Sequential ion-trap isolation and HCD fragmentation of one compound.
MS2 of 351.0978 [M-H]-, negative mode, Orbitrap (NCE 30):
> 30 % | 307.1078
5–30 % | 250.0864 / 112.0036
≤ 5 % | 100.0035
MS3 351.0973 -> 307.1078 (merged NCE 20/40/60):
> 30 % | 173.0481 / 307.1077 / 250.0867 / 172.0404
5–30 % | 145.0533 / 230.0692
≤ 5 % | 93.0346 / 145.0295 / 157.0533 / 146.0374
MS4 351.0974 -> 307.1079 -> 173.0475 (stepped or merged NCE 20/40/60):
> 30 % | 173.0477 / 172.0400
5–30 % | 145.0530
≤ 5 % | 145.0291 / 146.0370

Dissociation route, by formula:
C19H15N2O5- -(CO2)-> C18H15N2O3- -(C8H8NO)-> C10H7NO2-
{"formula": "C19H16N2O5", "name": "Roxadustat", "smiles": "Cc1nc(C(=O)NCC(=O)O)c(O)c2ccc(Oc3ccccc3)cc12"}
